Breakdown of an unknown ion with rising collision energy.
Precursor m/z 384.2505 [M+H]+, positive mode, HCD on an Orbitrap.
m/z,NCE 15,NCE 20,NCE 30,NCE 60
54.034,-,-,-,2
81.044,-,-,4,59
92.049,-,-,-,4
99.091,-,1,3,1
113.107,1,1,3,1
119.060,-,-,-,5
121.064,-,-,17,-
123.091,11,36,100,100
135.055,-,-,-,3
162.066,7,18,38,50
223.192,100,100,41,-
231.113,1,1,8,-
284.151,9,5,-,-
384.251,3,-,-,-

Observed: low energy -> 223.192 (C12H23N4+) base peak; high energy -> 123.091 (C7H11N2+) base peak.
FRAGMENTS	223.192 C12H23N4+, 162.066 C8H8N3O+, 123.091 C7H11N2+, 81.044 C4H5N2+
FORMULA	C20H29N7O
SMILES	CCCn1cc(CN2CCCN(C(=O)Nc3ccc(C4CC4)nn3)CC2)cn1
